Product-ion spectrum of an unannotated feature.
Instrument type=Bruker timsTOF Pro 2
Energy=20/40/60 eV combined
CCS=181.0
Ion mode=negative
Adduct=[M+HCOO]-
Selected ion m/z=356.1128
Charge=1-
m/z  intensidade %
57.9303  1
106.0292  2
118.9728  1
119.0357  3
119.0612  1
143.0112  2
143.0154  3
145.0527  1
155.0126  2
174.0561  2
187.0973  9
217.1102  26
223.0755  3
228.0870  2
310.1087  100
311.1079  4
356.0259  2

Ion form [M+HCOO]-; neutral M computed as 356.1128 - 44.9982 = 311.1146.
Formula: C13H18ClN5O2, -1.0 ppm, RDBE 7 (one of 42 candidates at 10 ppm).
Consistent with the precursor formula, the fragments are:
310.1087 C13H17ClN5O2-, loss of formic acid from the adduct (CH2O2)
223.0755 C10H12ClN4-, loss of C4H7NO4
217.1102 C11H13N4O-, loss of C3H6ClNO3
So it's CNC(=O)C12CCOCC1CN(c1ncnc(N)c1Cl)C2, which fits C13H18ClN5O2.
